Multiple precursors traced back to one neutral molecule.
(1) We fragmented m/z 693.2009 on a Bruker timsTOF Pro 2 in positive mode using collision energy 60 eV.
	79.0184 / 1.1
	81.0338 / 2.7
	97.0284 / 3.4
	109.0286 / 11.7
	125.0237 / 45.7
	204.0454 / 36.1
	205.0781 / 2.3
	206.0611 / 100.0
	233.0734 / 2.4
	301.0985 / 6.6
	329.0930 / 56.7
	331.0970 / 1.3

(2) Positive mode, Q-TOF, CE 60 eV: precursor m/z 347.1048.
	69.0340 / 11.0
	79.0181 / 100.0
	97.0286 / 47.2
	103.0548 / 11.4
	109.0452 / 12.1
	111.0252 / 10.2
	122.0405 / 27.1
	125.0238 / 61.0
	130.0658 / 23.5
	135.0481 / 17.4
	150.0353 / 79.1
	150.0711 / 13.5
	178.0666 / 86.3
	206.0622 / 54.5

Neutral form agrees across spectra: 346.0968 from 693.2009 as [2M+H]+; 346.0975 from 347.1048 as [M+H]+.
- Suggest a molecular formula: C17H15FN2O5
- Identify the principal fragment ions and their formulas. from the [M+H]+ precursor, 206.0622 C11H9FNO2+, 178.0666 C10H9FNO+, 150.0353 C8H5FNO+, 125.0238 C6H5O3+, 79.0181 C5H3O+
- Structure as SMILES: O=C(O)c1ccc(CNC(=O)c2cc(N3CCCC3=O)ccc2F)o1
